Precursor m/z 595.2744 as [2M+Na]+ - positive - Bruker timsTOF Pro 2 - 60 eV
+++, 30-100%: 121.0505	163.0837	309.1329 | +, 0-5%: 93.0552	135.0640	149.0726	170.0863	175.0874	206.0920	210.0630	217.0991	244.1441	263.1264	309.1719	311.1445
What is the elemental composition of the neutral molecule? C15H18N4O2. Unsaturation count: 9. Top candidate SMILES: c1cccc(-c2nc(N(C)CC(=O)N3CCCC3)no2)c1.
